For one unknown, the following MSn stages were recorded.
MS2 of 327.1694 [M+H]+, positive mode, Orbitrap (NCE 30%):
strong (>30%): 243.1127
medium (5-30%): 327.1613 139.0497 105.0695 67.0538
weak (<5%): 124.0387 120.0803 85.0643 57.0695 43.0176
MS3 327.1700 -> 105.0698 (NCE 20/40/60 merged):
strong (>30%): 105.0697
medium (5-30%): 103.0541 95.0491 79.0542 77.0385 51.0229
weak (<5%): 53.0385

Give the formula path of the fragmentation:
C19H23N2O3+ -(C11H14N2O3)-> C8H9+
FORMULA	C19H22N2O3
SMILES	CC(NC(=O)c1ccc(OC2CCOCC2)nc1)c1ccccc1
